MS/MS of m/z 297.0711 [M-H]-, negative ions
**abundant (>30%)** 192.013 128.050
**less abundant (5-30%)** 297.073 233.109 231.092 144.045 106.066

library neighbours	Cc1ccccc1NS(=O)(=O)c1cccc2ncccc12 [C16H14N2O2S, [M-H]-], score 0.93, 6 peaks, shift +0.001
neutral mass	298.0776
formula	C16H14N2O2S
fragments	192.013 C9H6NO2S-; 128.050 C9H6N-; 106.066 C7H8N-
groups	aniline nitrogen, sulfonamide, benzene ring, pyridine
smiles	Cc1ccccc1NS(=O)(=O)c1ccc2ncccc2c1
instrument	Bruker timsTOF Pro 2
collision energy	40 eV
ccs	167.9
